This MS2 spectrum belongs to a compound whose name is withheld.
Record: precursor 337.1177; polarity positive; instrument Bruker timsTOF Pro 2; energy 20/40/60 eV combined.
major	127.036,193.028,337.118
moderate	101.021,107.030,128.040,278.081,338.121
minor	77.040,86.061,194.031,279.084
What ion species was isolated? [M+H]+. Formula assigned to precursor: C14H17F4N2O3+. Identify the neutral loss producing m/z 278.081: C2H5NO. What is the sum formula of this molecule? C14H16F4N2O3. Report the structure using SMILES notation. CNC(=O)C1CN(Cc2c(F)cccc2OC(F)(F)F)CCO1.
